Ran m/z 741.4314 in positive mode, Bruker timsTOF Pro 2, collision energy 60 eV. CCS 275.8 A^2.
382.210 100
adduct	[2M+Na]+
neutral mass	359.2209
formula	C20H29N3O3
fragments	382.210 C20H29N3NaO3+
rdbe	8
